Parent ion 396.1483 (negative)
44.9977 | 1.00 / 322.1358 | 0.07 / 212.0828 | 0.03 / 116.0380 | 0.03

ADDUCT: [M+HCOO]-
NEUTRAL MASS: 351.1495
FORMULA: C19H18FN5O
SMILES: O=C(c1cccc(-n2cnnn2)c1)N1CCCC1Cc1ccc(F)cc1
INSTRUMENT: Orbitrap ID-X, MSn scans merged into one pseudo-MS2
COLLISION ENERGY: merged NCE 15/20/40/60
